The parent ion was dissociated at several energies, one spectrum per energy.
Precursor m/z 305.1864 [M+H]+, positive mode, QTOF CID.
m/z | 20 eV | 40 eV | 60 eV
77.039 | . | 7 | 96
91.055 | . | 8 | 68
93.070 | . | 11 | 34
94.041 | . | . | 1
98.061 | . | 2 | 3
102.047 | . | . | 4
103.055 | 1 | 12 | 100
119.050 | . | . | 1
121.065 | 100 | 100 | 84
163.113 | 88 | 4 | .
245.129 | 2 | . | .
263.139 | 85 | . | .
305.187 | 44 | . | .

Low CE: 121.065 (C8H9O+) most intense. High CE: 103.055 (C8H7+) most intense.
FRAGMENTS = 263.139 C14H19N2O3+, 163.113 C11H15O+, 121.065 C8H9O+, 103.055 C8H7+, 93.070 C7H9+, 91.055 C7H7+, 77.039 C6H5+
FORMULA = C17H24N2O3
SMILES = CC(C)Oc1ccc(CCNC(=O)C2(C)CCNC2=O)cc1
